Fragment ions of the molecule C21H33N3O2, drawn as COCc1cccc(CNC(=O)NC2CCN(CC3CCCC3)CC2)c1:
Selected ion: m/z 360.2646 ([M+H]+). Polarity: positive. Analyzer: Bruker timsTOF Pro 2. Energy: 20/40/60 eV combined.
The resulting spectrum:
pic 83.0860 / 6 C6H11+; pic 84.0814 / 10 C5H10N+; pic 98.0968 / 22 C6H12N+; pic 105.0703 / 8 C8H9+; pic 112.1125 / 3 C7H14N+; pic 127.0871 / 5 C6H11N2O+; pic 164.1439 / 5 C11H18N+; pic 166.1598 / 43 C11H20N+; pic 183.1862 / 17 C11H23N2+; pic 209.1653 / 25 C12H21N2O+; pic 261.1600 / 3 C15H21N2O2+; pic 360.2654 / 100 C21H34N3O2+
Ion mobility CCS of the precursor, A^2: 188.1
